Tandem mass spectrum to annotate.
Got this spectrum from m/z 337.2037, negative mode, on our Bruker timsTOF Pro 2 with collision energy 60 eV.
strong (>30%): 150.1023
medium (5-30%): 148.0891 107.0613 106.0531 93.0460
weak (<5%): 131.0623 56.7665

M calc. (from [M-H]-): 337.2037 + 1.0073 = 338.2110 Da
Considering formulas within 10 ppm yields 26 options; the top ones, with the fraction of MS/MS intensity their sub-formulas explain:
C20H26N4O +0.9 ppm, 99%
C10H24F2N10O +2.1 ppm, 99%
C17H27FN4O2 -2.4 ppm, 99%
C13H23FN10 +5.5 ppm, 99%
Coverage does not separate C20H26N4O from C13H23FN10; the formula is C20H26N4O (+0.9 ppm, RDBE 10).
Fragments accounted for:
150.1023 C8H12N3-, loss of C12H13NO
148.0891 C8H10N3-, loss of C12H15NO
131.0623 C8H7N2-, loss of C12H18N2O
107.0613 C6H7N2-, loss of C14H18N2O
106.0531 C6H6N2-, loss of C14H19N2O
93.0460 C5H5N2-, loss of C15H20N2O
The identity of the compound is c1ccccc1C(NC(=O)N1CCC(c2c[nH]cn2)CC1)C1CCC1, formula C20H26N4O.
